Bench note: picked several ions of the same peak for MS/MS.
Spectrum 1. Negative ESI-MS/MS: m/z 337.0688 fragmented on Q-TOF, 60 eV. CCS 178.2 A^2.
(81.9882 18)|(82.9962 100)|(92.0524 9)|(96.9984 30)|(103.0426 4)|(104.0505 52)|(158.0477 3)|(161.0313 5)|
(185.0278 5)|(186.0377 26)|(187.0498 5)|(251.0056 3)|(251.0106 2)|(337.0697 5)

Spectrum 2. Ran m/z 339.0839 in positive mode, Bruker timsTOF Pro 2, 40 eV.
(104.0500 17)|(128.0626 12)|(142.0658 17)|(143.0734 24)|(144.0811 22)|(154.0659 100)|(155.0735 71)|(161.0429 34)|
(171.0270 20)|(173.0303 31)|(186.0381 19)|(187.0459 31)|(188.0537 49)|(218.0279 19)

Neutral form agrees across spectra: 338.0761 from 337.0688 as [M-H]-; 338.0766 from 339.0839 as [M+H]+.
- Anyone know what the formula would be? C15H18N2O3S2
- Fragmentation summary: from the [M-H]- precursor, 104.0505 C7H6N-, 103.0426 C7H5N-, 82.9962 C4H3S-, 81.9882 C4H2S-
- What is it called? N-{3-[(morpholin-4-yl)methyl]phenyl}thiophene-2-sulfonamide
- What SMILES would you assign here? O=S(=O)(Nc1cccc(CN2CCOCC2)c1)c1cccs1
